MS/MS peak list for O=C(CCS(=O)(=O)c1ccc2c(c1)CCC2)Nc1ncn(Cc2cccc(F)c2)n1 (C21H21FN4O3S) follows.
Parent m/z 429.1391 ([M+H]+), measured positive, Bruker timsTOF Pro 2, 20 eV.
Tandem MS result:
m/z 165.038 : 580, 193.089 : 358, 237.059 : 310 C12H13O3S+, 247.100 : 307 C12H12FN4O+, 429.139 : 999 C21H22FN4O3S+.
CCS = 210.3
